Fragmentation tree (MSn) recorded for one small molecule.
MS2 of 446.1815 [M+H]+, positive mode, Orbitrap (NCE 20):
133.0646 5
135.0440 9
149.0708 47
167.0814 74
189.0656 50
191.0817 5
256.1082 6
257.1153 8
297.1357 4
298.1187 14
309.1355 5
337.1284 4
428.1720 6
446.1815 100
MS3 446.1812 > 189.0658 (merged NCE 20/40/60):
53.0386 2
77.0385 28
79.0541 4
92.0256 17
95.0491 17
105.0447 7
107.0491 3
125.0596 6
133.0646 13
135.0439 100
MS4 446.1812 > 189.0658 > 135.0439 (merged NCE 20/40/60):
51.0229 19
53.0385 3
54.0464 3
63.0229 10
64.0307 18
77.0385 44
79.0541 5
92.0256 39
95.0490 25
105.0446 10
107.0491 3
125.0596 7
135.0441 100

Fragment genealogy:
C24H24N5O4+ -(C14H15N3O2)-> C10H9N2O2+ -(C2H2N2)-> C8H7O2+
Question: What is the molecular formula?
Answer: C24H23N5O4
Question: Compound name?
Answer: N-(4-{[5-(4-methoxyphenyl)-1,3,4-oxadiazol-2-yl]methoxy}phenyl)-4,5,6,7-tetrahydro-1H-indazole-3-carboxamide
Question: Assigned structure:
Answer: COc1ccc(-c2nnc(COc3ccc(NC(=O)c4n[nH]c5c4CCCC5)cc3)o2)cc1
